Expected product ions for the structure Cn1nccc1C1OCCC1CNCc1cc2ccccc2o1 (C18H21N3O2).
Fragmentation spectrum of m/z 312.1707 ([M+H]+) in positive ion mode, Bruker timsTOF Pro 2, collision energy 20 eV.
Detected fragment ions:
mz,intensity,formula
131.0495,100,C9H7O+
151.0872,7,C8H11N2O+
153.1027,15,C8H13N2O+
160.0758,2,C10H10NO+
283.1445,19,C17H19N2O2+
312.1706,53,C18H22N3O2+
CCS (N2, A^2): 164.8
